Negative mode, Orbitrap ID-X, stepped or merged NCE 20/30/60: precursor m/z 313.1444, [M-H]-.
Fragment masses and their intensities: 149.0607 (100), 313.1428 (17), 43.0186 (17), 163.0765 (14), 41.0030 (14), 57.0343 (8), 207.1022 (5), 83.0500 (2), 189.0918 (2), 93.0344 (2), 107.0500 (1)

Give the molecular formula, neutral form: C19H22O4. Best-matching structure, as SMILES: O=C(CCc1ccc(O)cc1)CC(O)CCc1ccc(O)cc1. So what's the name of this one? Platyphyllonol.
